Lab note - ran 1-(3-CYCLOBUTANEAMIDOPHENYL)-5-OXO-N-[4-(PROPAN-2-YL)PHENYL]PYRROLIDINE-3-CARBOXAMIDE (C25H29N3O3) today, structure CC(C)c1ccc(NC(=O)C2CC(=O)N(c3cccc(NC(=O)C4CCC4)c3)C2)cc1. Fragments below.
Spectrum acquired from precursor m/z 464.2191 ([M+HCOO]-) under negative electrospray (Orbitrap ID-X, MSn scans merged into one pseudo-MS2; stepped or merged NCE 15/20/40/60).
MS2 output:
41.9984 (27, CNO-), 119.0615 (125, C7H7N2-), 134.0977 (122, C9H12N-), 173.0719 (257, C10H9N2O-), 173.0845 (41, C11H11NO-), 188.1079 (878, C12H14NO-), 201.1030 (469, C12H13N2O-), 216.0662 (30, C12H10NO3-), 216.1026 (999, C13H14NO2-), 418.2132 (280, C25H28N3O3-)
